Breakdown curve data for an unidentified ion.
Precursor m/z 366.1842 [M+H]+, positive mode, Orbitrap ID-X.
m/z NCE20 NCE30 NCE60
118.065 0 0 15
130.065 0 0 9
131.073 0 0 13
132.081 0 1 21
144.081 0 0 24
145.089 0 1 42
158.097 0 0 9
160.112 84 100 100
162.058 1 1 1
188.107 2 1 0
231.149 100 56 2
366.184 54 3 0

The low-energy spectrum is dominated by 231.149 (C14H19N2O+), the high-energy spectrum by 160.112 (C11H14N+).
1. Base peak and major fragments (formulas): 231.149 C14H19N2O+, 160.112 C11H14N+, 145.089 C10H11N+, 144.081 C10H10N+, 132.081 C9H10N+, 131.073 C9H9N+, 118.065 C8H8N+
2. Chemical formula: C18H27N3O3S
3. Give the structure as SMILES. CN(C)c1ccc(C2(C(=O)NCCN3CCS(=O)(=O)CC3)CC2)cc1
